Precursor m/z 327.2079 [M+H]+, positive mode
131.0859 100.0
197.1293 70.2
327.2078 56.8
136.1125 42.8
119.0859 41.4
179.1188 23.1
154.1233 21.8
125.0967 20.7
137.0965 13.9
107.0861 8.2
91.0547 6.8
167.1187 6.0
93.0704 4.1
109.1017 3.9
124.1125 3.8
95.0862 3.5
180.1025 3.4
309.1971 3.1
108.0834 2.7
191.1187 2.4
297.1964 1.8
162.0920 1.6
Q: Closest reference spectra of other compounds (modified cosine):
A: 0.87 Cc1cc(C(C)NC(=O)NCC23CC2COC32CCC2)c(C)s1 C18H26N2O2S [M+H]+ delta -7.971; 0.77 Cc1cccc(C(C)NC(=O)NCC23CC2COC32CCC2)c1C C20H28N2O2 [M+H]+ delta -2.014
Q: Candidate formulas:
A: C15H29F3N2S (+0.8 ppm), C20H26N2O2 (+3.7 ppm), C17H27F5 (-8.2 ppm); 26 CHNOPSFCl formulas within 10 ppm
Q: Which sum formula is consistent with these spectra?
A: C20H26N2O2
Q: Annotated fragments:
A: 197.1293 C10H17N2O2+; 136.1125 C9H14N+; 131.0859 C10H11+
Q: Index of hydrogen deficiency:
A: 9
Q: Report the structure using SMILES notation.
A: Cc1cccc2c1CCC2NC(=O)NCC12CC1COC21CCC1
Q: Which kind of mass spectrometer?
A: Bruker timsTOF Pro 2
Q: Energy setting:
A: 20 eV
Q: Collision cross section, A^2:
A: 178.2
